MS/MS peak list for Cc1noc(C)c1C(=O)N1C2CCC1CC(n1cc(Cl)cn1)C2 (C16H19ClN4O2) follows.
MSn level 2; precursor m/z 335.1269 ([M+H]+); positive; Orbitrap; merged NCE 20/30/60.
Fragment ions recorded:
Product m/z	43.018	82.028	110.096	124.039	233.128	238.074	335.127
norm. int.	19	47	8	100	45	3	31
